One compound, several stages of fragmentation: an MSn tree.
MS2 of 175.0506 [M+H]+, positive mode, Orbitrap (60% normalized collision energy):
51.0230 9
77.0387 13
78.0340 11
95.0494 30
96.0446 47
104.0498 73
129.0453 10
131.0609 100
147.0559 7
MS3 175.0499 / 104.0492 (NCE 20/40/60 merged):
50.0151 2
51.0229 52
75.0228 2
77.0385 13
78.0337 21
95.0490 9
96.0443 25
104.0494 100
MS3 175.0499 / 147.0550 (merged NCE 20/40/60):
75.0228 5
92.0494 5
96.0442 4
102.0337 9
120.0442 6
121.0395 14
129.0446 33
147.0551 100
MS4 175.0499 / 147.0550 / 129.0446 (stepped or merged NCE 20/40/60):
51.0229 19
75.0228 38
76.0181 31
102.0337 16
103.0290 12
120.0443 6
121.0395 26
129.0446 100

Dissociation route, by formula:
C9H7N2O2+, minus CO gives C8H7N2O+, minus H2O gives C8H5N2+
Q: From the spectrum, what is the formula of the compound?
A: C9H6N2O2
Q: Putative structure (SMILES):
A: c12cnccc1ccc(C(=O)O)n2
Q: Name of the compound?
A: 1,7-NAPHTHYRIDINE-2-CARBOXYLIC ACID
